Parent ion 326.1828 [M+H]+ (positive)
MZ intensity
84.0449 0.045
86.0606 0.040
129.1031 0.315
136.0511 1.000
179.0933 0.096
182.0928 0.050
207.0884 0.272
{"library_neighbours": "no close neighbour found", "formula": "C14H23N5O4", "precursor_ion": "C14H24N5O4+", "fragments": "207.0884 C9H11N4O2+, 182.0928 C8H12N3O2+, 179.0933 C8H11N4O+, 136.0511 C6H6N3O+, 129.1031 C6H13N2O+", "smiles": "CCOC(=O)c1cnn(C)c1NC(=O)CN(C)CC(=O)N(C)C", "instrument": "Bruker timsTOF Pro 2", "collision_energy": "40 eV", "ccs": "178.5"}
